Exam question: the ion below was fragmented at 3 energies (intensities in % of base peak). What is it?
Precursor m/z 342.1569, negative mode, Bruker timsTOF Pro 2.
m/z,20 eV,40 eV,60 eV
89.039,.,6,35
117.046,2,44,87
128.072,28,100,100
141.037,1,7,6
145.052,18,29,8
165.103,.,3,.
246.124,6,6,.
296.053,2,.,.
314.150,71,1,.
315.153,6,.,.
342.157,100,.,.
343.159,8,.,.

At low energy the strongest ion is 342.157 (C17H20N5O3-), but at high energy 128.072 (C6H10NO2-) outgrows it.
ADDUCT: [M-H]-
FORMULA: C17H21N5O3
NAME: 3-methyl-1-[4-(5-phenyl-2H-1,2,3,4-tetrazol-2-yl)butanoyl]pyrrolidine-3-carboxylic acid
SMILES: c1ccccc1-c1nnn(CCCC(=O)N2CCC(C)(C(=O)O)C2)n1
